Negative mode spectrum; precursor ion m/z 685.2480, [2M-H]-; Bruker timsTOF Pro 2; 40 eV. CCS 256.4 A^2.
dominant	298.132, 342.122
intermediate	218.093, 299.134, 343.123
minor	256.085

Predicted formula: C16H17N5O4
Give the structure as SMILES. CC(C)n1c(=O)[nH]c2ccc(C(=O)Nc3ccn(CC(=O)O)n3)cc21
